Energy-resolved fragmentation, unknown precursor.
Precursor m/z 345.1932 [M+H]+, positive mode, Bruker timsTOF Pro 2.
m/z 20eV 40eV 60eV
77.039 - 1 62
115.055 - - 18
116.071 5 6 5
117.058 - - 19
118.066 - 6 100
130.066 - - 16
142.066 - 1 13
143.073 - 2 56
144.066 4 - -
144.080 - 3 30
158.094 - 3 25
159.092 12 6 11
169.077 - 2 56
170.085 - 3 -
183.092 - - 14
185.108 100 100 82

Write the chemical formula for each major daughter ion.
185.108 C12H13N2+, 183.092 C12H11N2+, 169.077 C11H9N2+, 159.092 C10H11N2+, 142.066 C10H8N+, 77.039 C6H5+
What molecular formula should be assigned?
C18H24N4O3
Can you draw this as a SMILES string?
COC(=O)NC(C)(C)C(=O)NC(C)c1cnn(-c2ccccc2)c1C
